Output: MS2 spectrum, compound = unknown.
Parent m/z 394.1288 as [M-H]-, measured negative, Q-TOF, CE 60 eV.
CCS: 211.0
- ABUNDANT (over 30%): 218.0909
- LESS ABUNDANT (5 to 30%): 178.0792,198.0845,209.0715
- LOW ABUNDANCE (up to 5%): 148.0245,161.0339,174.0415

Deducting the [M-H]- adduct from the precursor gives 394.1288 + 1.0073 = 395.1361 Da.
Considering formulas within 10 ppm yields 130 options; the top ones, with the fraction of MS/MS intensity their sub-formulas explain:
C16H22FN7S2 -0.3 ppm, 100%
C21H16F3N5 +0.7 ppm, 100%
C18H17F4N5O -2.1 ppm, 100%
Tie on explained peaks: C18H17F4N5O vs C21H16F3N5. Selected C18H17F4N5O at -2.1 ppm, RDBE 11.
Assigned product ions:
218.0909 C9H11F3N3-, loss of C9H5FN2O
209.0715 C13H9N2O-, loss of C5H7F4N3
198.0845 C9H10F2N3-, loss of C9H6F2N2O
Portions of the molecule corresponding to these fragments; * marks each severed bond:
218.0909 *N1CCCC(c2ncc(C(F)(F)F)[nH]2)C1
Best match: N#Cc1ccc(CNC(=O)N2CCCC(c3ncc(C(F)(F)F)[nH]3)C2)cc1F [C18H17F4N5O]
Stereochemistry: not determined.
